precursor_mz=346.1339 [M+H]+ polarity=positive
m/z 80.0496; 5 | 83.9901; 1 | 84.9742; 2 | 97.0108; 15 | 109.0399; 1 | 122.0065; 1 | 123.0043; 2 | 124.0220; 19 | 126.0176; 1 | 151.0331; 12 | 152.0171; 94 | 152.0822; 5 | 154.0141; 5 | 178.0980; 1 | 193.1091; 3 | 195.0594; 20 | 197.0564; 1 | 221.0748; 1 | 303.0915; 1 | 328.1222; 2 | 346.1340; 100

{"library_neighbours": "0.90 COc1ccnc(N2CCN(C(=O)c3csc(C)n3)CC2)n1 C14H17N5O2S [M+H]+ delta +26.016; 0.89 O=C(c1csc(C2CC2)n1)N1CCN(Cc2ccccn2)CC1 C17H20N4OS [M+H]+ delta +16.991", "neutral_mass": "345.1259", "formula": "C16H19N5O2S", "groups": "amide, methoxy, piperazine, thiazole, pyrimidine", "smiles": "COc1ccnc(N2CCN(C(=O)c3csc(C4CC4)n3)CC2)n1", "instrument": "Bruker timsTOF Pro 2", "collision_energy": "20/40/60 eV combined", "ccs": "175.7"}
